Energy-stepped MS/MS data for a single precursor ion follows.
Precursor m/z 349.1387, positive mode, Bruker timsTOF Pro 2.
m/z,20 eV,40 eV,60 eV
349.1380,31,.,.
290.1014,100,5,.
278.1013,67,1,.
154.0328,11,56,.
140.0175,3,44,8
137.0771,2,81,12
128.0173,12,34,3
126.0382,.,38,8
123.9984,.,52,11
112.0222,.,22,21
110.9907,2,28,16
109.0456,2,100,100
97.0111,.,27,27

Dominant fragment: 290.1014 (C16H17FNOS+) at low energy, 109.0456 (C7H6F+) at high energy.
What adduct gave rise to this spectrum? [M+H]+
Predicted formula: C18H21FN2O2S
Predicted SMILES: CC(=O)NCc1ccc(C(=O)NCC(C)(C)c2ccc(F)cc2)s1
